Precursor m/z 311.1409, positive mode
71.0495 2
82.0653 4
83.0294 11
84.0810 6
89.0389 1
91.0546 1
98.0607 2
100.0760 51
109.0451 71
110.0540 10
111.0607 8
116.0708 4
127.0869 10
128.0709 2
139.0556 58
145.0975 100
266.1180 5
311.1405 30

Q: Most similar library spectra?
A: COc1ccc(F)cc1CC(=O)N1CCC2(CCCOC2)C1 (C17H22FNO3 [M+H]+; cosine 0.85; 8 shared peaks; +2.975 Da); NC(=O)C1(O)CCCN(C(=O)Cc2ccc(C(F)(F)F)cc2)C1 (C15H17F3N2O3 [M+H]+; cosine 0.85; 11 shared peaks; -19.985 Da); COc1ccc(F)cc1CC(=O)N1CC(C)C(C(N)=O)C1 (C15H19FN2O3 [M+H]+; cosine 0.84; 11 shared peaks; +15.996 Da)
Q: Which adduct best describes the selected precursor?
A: [M+H]+
Q: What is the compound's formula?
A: C15H19FN2O4
Q: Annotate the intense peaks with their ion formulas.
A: 145.0975 C6H13N2O2+; 139.0556 C8H8FO+; 127.0869 C6H11N2O+; 111.0607 C7H8F+; 110.0540 C7H7F+; 109.0451 C7H6F+; 100.0760 C5H10NO+; 83.0294 C5H4F+
Q: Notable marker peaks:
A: 109.0451 = fluorobenzyl, 84.0810 = tetrahydropyridinium (piperidine type)
Q: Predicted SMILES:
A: COc1ccc(F)cc1CC(=O)N1CCCC(O)(C(N)=O)C1
Q: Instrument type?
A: Bruker timsTOF Pro 2
Q: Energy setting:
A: stepped 20/40/60 eV
Q: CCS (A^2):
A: 167.2
